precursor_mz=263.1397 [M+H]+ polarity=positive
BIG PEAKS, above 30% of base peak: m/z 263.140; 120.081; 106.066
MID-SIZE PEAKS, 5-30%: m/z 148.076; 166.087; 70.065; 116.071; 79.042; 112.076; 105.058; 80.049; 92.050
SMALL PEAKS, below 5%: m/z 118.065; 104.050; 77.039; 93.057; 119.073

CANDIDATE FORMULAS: C11H19FN2O4 (-1.8 ppm), C14H18N2O3 (+2.6 ppm), C12H23O4P (-3.7 ppm), C8H19N6O2P (+6.5 ppm), C14H18F4 (-7.8 ppm); 13 CHNOPSFCl formulas within 10 ppm
FORMULA: C14H18N2O3
SMILES: O=C(O)C1CCCN1C(=O)CC(C)c1ccncc1
INSTRUMENT: Bruker timsTOF Pro 2
COLLISION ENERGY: 20/40/60 eV combined
CCS: 159.3
